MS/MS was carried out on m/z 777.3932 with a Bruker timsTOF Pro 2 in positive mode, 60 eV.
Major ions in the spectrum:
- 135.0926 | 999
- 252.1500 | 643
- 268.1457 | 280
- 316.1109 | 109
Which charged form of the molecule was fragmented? [2M+H]+. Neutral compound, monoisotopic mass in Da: 388.1933. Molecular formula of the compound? C20H28N4O2S. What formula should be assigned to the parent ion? C40H57N8O4S2+. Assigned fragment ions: 252.1500 C16H18N3+; 135.0926 C8H11N2+. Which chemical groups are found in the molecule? aniline nitrogen; sulfonamide; benzene ring; pyrazole. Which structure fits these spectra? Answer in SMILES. CCN(CC)S(=O)(=O)c1ccc2c(c1)CCN2Cc1cc2n(n1)CCCC2. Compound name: N,N-diethyl-1-({4H,5H,6H,7H-pyrazolo[1,5-a]pyridin-2-yl}methyl)-2,3-dihydro-1H-indole-5-sulfonamide.
